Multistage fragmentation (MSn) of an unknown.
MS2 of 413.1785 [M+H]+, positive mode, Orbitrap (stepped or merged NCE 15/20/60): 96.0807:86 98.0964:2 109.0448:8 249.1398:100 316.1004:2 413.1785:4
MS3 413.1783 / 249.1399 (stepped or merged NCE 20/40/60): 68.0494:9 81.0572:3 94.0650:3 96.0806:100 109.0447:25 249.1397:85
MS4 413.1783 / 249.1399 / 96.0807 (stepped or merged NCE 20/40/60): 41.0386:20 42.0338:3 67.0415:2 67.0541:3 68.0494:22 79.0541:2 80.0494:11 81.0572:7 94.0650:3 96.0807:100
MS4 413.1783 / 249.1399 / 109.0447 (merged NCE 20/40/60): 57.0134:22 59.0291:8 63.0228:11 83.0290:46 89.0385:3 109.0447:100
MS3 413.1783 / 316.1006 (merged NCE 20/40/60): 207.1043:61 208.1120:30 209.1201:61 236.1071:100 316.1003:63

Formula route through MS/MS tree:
C22H23F2N4O2+, minus C8H5FN2O gives C14H18FN2O+, minus C8H8FNO gives C6H10N+
C22H23F2N4O2+, minus C8H5FN2O gives C14H18FN2O+, minus C7H12N2O gives C7H6F+
Empirical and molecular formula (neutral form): C22H22F2N4O2. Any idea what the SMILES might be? O=C(CN1CCCCC1c1nc(-c2ccc(F)cc2)no1)NCc1ccc(F)cc1. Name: 2-{2-[3-(4-FLUOROPHENYL)-1,2,4-OXADIAZOL-5-YL]PIPERIDIN-1-YL}-N-[(4-FLUOROPHENYL)METHYL]ACETAMIDE.
